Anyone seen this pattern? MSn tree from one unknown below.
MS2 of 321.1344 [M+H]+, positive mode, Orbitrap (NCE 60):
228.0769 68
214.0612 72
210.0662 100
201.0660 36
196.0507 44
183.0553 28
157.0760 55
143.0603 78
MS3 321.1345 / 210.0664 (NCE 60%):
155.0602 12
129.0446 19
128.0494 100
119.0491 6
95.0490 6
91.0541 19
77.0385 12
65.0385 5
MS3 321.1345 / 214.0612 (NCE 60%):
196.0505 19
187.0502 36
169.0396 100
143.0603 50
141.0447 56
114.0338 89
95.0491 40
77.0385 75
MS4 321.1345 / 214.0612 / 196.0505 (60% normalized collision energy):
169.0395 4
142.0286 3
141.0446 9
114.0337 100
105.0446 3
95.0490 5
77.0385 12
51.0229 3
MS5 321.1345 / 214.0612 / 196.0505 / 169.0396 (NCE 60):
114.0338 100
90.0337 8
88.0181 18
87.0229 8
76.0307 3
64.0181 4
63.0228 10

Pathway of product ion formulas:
C18H17N4O2+, minus C6H9NO gives C12H8N3O+
C18H17N4O2+, minus C7H9N gives C11H8N3O2+, minus H2O gives C11H6N3O+, minus CHN gives C10H5N2O+
Question: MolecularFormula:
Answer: C18H16N4O2
Question: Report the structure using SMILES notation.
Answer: Cc1ccc(NC(=O)c2[nH]cnc2C(=O)Nc2ccccc2)cc1
